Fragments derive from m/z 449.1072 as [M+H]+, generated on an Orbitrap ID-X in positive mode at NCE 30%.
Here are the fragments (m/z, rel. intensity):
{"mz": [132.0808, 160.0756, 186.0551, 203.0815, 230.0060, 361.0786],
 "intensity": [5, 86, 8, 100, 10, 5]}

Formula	C20H15F3N4O5
Smiles	CC1(c2ccc(CNC(=O)c3cc4c(C(F)(F)F)cc(=O)[nH]c4o3)cc2)NC(=O)NC1=O
